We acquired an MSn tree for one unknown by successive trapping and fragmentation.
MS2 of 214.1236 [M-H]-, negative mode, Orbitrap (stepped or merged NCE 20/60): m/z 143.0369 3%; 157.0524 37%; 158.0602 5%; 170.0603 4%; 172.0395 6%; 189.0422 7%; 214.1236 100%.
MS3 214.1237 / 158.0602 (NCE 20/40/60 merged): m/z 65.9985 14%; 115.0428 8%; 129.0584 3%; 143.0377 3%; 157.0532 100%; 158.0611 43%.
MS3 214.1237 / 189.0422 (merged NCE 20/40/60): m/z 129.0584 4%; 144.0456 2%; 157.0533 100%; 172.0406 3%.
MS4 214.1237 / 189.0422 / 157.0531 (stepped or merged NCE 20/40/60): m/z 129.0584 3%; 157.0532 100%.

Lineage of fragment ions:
C14H16NO-, minus C4H8 gives C10H8NO-
So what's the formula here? C14H17NO. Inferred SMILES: CCCCCc1cc(=O)c2ccccc2[nH]1. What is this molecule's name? 2-Pentyl-1H-quinolin-4-one.
